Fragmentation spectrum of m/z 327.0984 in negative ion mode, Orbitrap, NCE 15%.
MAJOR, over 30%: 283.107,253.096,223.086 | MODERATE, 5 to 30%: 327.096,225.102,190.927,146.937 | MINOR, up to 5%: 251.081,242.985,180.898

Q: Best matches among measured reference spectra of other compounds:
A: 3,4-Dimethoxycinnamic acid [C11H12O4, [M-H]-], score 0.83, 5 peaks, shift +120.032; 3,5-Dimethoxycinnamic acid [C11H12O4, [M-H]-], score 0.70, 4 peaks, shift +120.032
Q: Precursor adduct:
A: [M-H]-
Q: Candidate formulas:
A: C17H16N2O5 (-0.7 ppm), C13H20F3O4P (+1.7 ppm), C10H16N8O3S (-2.8 ppm), C10H22ClN4O4P (-3.2 ppm), C11H25N2O3PS2 (+3.8 ppm); 32 CHNOPSFCl formulas within 5 ppm
Q: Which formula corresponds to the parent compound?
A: C17H16N2O5
Q: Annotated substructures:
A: carboxylic acid; methoxy; benzene ring; pyridine
Q: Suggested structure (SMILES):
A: COc1cc2nc(O)c3c(C)nc(C)c(C(=O)O)c3c2cc1OC
